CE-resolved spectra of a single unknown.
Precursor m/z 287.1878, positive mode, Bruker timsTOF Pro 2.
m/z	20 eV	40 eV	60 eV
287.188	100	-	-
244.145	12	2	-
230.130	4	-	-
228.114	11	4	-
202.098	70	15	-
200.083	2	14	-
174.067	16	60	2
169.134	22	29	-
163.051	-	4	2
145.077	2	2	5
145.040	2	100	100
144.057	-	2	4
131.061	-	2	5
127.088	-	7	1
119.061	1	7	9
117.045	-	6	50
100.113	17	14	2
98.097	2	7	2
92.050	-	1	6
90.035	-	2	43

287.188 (C16H23N4O+) is most intense at low collision energy but is overtaken by 145.040 (C8H5N2O+) at high collision energy.
Question: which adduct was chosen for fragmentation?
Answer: [M+H]+
Question: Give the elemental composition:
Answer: C16H22N4O
Question: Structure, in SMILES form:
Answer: CCCN1CCCN(C(=O)c2nc3ccccc3[nH]2)CC1
Question: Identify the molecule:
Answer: 2-(4-propyl-1,4-diazepane-1-carbonyl)-1H-1,3-benzodiazole
